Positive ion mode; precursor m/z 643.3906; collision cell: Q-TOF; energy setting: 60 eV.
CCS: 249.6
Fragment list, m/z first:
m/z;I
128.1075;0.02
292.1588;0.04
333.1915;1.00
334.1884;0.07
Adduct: [2M+Na]+. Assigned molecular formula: C15H26N4O3. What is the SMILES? COCCn1ccc(C(=O)N(C)CC2CC(OC)CN2C)n1.
